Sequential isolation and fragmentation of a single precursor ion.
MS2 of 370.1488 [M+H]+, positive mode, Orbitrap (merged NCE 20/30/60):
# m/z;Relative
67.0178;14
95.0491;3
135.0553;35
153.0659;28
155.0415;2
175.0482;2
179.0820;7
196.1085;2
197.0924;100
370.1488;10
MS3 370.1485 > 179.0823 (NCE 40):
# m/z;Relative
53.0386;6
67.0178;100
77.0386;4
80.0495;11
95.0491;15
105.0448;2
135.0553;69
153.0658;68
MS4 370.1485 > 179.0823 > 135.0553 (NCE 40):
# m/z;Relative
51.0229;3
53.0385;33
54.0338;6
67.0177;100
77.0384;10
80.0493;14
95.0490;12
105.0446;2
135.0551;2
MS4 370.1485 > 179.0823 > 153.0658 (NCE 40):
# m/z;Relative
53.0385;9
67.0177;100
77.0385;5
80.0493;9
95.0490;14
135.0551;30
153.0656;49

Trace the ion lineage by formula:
C16H19F3N5O2+ -(C7H8F3N3)-> C9H11N2O2+ -(C2H4O)-> C7H7N2O+
C16H19F3N5O2+ -(C7H8F3N3)-> C9H11N2O2+ -(C2H2)-> C7H9N2O2+
Question: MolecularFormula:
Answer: C16H18F3N5O2
Question: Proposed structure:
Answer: FC(F)(F)c1n[nH]c2c1CN(C(=O)c1n[nH]c3c1CC(C)OC3C)CC2
